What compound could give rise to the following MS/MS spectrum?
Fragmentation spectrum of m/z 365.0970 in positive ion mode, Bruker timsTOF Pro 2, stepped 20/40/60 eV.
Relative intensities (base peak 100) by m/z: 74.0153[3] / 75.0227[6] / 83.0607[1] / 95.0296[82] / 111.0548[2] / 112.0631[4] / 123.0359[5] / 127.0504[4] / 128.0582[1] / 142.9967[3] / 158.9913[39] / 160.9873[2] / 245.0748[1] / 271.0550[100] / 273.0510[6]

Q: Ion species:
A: [M+H]+
Q: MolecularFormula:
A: C17H17FN2O4S
Q: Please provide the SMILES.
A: O=C(Oc1ccccc1)N1CCN(S(=O)(=O)c2ccc(F)cc2)CC1
Q: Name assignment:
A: phenyl 4-(4-fluorobenzenesulfonyl)piperazine-1-carboxylate
